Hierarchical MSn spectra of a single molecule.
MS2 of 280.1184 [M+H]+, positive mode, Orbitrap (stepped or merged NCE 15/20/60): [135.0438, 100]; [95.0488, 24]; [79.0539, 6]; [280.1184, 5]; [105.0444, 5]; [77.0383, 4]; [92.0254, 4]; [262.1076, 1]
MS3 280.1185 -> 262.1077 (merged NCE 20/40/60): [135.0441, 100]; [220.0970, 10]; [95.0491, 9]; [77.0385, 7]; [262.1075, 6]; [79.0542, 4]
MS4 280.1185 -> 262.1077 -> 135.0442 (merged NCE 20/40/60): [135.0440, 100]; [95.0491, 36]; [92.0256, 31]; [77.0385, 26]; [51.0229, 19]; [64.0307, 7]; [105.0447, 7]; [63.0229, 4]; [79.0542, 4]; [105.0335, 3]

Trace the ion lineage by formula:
C14H18NO5+ -(H2O)-> C14H16NO4+ -(C6H9NO2)-> C8H7O2+
formula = C14H17NO5
smiles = COc1ccccc1C(=O)N1CCOCC1CC(=O)O
